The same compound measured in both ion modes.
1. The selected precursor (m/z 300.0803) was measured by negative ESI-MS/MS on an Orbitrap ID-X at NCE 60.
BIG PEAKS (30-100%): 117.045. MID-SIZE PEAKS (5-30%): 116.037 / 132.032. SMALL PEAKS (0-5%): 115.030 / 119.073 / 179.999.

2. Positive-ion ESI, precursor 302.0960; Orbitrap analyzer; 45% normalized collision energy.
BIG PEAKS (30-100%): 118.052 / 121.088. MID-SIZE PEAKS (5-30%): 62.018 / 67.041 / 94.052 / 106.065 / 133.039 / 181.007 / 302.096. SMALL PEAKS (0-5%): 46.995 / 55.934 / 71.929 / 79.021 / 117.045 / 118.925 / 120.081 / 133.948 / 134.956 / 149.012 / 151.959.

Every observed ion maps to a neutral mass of 301.0876 from 300.0803 as [M-H]-, 301.0887 from 302.0960 as [M+H]+.
FORMULA	C15H15N3O2S
FRAGMENTS	from the [M-H]- precursor, 117.045 C7H5N2-; 116.037 C7H4N2-
SMILES	CCc1cccc(NS(=O)(=O)c2c[nH]c3ncccc23)c1
